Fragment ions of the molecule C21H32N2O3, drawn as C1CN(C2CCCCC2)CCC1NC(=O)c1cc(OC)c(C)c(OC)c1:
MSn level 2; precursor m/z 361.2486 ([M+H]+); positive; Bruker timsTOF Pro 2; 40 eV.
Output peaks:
- above 30% of base peak: 179.0714 [C10H11O3+]
- 5-30%: 84.0817 [C5H10N+] 151.0762 [C9H11O2+] 166.1597 [C11H20N+] 361.2505 [C21H33N2O3+]
- below 5%: 91.0549 [C7H7+] 123.0811 [C8H11O+] 262.1449 [C15H20NO3+]
